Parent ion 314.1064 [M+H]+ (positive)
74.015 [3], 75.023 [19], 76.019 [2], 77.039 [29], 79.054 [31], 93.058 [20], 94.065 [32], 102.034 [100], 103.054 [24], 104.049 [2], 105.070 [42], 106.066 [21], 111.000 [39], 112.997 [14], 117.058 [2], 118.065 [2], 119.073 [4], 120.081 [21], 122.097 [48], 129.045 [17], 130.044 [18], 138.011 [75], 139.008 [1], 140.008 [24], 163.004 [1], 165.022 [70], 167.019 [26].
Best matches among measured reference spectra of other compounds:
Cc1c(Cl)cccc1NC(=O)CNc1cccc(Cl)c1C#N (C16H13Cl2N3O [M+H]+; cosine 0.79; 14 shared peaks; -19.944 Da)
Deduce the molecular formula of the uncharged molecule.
C17H16ClN3O
What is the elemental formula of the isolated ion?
C17H17ClN3O+
Q: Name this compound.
2-[(3-chloro-2-cyanophenyl)amino]-N-(2-ethylphenyl)acetamide
Output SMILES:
CCc1ccccc1NC(=O)CNc1cccc(Cl)c1C#N
Which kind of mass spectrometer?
Bruker timsTOF Pro 2
Which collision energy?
60 eV
CCS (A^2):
172.7
